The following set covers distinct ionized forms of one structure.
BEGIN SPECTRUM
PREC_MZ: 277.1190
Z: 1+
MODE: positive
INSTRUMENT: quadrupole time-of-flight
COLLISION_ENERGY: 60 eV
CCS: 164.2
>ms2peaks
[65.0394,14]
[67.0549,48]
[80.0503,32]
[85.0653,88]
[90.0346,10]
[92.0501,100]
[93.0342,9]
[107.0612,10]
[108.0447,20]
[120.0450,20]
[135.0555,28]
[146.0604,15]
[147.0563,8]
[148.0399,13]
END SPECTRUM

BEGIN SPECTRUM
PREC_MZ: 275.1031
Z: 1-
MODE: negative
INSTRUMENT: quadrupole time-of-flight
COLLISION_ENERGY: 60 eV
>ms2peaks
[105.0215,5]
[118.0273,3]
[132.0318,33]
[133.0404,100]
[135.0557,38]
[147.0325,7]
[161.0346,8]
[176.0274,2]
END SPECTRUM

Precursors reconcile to 276.1117 from 277.1190 as [M+H]+, 276.1104 from 275.1031 as [M-H]-.
- Anyone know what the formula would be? C14H16N2O4
- Top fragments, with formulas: from the [M-H]- precursor, 161.0346 C8H5N2O2-; 147.0325 C8H5NO2-; 135.0557 C7H7N2O-; 133.0404 C7H5N2O-
- Structure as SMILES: C1CCCC(C(=O)Nc2cccc3c2OCC(=O)N3)O1
